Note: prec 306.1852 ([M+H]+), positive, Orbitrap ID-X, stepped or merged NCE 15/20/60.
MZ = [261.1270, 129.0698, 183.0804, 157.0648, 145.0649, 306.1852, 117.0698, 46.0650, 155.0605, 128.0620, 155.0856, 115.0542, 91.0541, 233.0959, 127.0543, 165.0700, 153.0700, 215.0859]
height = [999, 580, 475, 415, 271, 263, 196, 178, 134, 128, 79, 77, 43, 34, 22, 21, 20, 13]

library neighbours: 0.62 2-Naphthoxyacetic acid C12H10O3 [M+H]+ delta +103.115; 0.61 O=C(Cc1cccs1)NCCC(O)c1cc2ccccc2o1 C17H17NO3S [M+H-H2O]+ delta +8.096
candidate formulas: C21H23NO (-0.1 ppm), C13H25ClFN5 (-1.1 ppm), C11H21F2N7O (+1.2 ppm), C8H22F3N7O2 (-2.6 ppm), C14H20FN7 (+4.9 ppm); 9 CHNOPSFCl formulas within 5 ppm
formula: C21H23NO
fragments: 261.1270 C19H17O+; 183.0804 C13H11O+; 157.0648 C11H9O+; 145.0649 C10H9O+; 129.0698 C10H9+
neutral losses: C2H7N (dimethylamine or ethylamine) to 261.1270
diagnostic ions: 91.0541 = benzyl/tropylium
smiles: CN(C)C(CCOc1cccc2ccccc12)c1ccccc1
name: Dapoxetine
